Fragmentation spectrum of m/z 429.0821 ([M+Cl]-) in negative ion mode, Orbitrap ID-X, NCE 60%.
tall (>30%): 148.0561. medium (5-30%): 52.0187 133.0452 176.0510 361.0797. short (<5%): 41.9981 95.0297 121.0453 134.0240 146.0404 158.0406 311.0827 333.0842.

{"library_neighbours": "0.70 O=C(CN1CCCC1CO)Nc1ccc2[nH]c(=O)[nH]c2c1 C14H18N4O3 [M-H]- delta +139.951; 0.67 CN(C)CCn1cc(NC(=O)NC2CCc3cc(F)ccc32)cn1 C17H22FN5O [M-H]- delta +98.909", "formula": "C19H17F3N2O4", "fragments": "361.0797 C18H12F3N2O3-; 148.0561 C9H7FN-; 146.0404 C9H5FN-; 133.0452 C9H6F-; 52.0187 C3H2N-", "smiles": "c1cc(F)cc2c1CCN(C(=O)OC)C2C(=O)Nc1cccc(OC(F)F)c1"}
